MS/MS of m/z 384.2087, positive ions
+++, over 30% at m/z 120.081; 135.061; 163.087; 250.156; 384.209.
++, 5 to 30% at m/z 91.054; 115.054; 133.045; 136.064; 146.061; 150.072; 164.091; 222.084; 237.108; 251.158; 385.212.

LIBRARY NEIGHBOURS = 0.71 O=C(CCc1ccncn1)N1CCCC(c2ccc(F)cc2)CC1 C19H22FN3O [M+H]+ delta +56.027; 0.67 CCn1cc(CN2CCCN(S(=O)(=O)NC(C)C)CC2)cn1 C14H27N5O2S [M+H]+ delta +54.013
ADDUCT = [M+H]+
CANDIDATE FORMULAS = C22H26FN3O2 (+1.4 ppm), C12H24F3N9O2 (+2.4 ppm), C20H25F4N3 (+7.7 ppm), C18H22FN9 (+8.4 ppm); 54 CHNOPSFCl formulas within 10 ppm
FORMULA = C22H26FN3O2
SMILES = C1(NC(=O)NCc2cccc(CN3CCOCC3)c2)CCc2c(F)cccc21
INSTRUMENT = Bruker timsTOF Pro 2
COLLISION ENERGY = stepped 20/40/60 eV
CCS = 187.5
